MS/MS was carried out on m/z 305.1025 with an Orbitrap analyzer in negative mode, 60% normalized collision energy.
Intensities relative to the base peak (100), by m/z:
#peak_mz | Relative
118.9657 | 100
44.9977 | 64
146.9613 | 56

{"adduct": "[M+Cl]-", "candidate_formulas": "C11H24ClFN2S (-0.7 ppm), C11H18N4O4 (+1.1 ppm), C9H20F2N4OS (+1.9 ppm), C12H14N8 (-3.9 ppm), C14H17F3N2 (-4.8 ppm); 6 CHNOPSFCl formulas within 5 ppm", "formula": "C11H18N4O4", "rdbe": "5"}
